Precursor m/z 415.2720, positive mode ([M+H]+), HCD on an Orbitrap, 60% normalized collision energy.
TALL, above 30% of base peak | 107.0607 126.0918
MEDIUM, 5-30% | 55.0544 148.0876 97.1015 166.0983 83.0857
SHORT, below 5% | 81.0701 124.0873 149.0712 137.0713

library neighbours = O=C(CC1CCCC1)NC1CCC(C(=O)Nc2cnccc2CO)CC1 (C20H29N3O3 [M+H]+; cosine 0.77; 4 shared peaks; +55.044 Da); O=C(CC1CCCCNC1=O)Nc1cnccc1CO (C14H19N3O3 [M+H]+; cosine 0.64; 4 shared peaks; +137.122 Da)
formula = C23H34N4O3
fragments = 126.0918 C7H12NO+; 107.0607 C6H7N2+; 55.0544 C4H7+
smiles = CC(=O)Nc1ccc(CNC(=O)C2CCC(NC(=O)CC3CCCCC3)CC2)cn1
